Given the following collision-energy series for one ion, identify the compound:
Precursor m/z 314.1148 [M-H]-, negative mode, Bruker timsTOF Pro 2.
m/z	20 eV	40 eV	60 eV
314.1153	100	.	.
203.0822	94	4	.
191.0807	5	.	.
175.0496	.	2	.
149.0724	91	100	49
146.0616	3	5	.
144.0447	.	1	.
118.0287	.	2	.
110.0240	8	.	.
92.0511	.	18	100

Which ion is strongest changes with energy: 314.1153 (C16H16N3O4-) at the low end, 92.0511 (C6H6N-) at the high end.
{"fragments": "203.0822 C11H11N2O2-, 149.0724 C8H9N2O-, 92.0511 C6H6N-", "formula": "C16H17N3O4", "smiles": "c1coc(C(=O)NCCC(=O)Nc2cccc(C(=O)NC)c2)c1"}
